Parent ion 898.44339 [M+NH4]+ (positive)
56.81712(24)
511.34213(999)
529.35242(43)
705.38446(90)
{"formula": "C44H64O18", "precursor_ion": "C44H68NO18+", "fragments": "705.38446 C38H57O12+; 529.35242 C32H49O6+; 511.34213 C32H47O5+", "class": "Prenol lipids / Terpene glycosides", "smiles": "CC(=O)OC1CC(C)(C(=O)O)CC2C3=CC(=O)C4C5(C)CCC(OC6OC(C(=O)O)C(O)C(O)C6OC6OC(C(=O)O)C(O)C(O)C6O)C(C)(C)C5CCC4(C)C3(C)CCC12C", "name": "22-Acetoxyglycyrrhizin", "main_family": "Fabaceae", "instrument": "Orbitrap ID-X", "collision_energy": "NCE 15%"}
